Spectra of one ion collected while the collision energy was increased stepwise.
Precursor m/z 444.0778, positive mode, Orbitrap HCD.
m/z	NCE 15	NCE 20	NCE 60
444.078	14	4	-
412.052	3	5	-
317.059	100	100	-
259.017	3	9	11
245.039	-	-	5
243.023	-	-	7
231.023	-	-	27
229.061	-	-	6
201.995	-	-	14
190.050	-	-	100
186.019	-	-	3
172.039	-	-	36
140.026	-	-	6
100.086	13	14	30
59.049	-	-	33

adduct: [M+H]+
fragments: 317.059 C15H13N2O4S+; 259.017 C12H7N2O3S+; 231.023 C11H7N2O2S+; 201.995 C10H4NO2S+; 59.049 C3H7O+
formula: C21H18ClN3O4S
smiles: COCCn1c(SCC(=O)Nc2ccccc2Cl)nc2c(oc3ccccc32)c1=O
